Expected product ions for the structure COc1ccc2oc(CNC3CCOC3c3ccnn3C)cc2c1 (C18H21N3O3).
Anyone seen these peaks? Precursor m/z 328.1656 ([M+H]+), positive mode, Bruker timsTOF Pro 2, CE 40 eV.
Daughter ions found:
83.061 6 C4H7N2+
95.061 6 C5H7N2+
113.071 11 C5H9N2O+
118.041 5 C6H4N3+
146.037 8
161.061 100 C10H9O2+
Collision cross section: 168.4
